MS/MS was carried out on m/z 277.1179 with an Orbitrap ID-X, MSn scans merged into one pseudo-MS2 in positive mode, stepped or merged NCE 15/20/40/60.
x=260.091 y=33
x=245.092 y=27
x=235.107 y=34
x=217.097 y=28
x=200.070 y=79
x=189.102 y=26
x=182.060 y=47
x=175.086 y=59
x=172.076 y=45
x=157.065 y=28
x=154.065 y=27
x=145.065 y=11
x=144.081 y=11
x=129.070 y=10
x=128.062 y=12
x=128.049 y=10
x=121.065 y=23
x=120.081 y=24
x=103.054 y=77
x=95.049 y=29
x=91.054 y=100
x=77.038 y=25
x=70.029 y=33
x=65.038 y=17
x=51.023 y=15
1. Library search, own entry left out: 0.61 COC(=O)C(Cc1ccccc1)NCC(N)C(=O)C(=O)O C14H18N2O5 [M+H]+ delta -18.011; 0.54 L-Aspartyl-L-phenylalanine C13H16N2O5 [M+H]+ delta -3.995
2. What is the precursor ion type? [M+H-H2O]+
3. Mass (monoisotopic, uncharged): 294.1216
4. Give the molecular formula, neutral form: C14H18N2O5
5. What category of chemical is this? Organic acids and derivatives > Carboxylic acids and derivatives > Amino acids, peptides, and analogues
6. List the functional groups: carboxylic acid; ester; amide; methoxy; primary amine; benzene ring
7. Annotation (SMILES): COC(=O)C(Cc1ccccc1)NC(=O)C(N)CC(=O)O
8. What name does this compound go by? aspartame
